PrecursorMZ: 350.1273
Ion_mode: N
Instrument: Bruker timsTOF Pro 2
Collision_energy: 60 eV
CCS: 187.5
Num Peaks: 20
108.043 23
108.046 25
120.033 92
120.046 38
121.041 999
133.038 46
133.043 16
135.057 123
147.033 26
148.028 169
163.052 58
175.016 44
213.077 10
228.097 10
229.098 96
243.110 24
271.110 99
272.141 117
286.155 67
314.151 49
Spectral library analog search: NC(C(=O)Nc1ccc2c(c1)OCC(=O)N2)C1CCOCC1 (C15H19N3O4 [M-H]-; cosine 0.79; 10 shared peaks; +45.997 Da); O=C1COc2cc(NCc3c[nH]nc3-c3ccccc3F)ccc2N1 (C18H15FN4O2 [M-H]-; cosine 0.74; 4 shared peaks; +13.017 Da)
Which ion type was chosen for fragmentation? [M+Cl]-
Candidate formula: C17H21N3O3
Formula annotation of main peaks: 286.155 C16H20N3O2-; 272.141 C15H18N3O2-; 271.110 C15H15N2O3-; 229.098 C13H13N2O2-; 121.041 C6H5N2O-
Double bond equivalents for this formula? 9
Tentative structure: O=C1COc2cc(NC(=O)C34CCCCC3CNC4)ccc2N1
